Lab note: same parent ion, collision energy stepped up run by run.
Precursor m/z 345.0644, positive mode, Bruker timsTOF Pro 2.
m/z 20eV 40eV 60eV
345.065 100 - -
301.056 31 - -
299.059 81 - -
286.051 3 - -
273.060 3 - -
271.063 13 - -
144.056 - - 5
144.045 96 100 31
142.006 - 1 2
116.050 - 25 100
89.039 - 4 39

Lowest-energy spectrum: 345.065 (C17H14ClN2O4+) on top. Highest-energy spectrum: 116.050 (C8H6N+) on top.
1. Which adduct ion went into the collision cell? [M+H]+
2. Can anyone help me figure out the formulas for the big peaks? 299.059 C16H12ClN2O2+, 271.063 C15H12ClN2O+, 144.045 C9H6NO+, 116.050 C8H6N+, 89.039 C7H5+
3. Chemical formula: C17H13ClN2O4
4. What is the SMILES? N#CCc1ccc(C(=O)Nc2ccc(OCC(=O)O)c(Cl)c2)cc1
